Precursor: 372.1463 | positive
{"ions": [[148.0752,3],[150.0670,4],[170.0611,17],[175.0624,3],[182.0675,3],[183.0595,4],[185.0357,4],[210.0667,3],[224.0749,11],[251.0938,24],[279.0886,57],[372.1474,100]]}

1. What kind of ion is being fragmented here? [M+H]+
2. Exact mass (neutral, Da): 371.1382
3. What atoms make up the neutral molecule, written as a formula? C21H17N5O2
4. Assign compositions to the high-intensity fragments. 279.0886 C15H11N4O2+; 251.0938 C14H11N4O+
5. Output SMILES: Cc1nc2ccc(NC(=O)c3cccc(C(=O)Nc4ccccc4)c3)cn2n1
6. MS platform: Bruker timsTOF Pro 2
7. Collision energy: stepped 20/40/60 eV
8. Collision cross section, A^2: 205.2
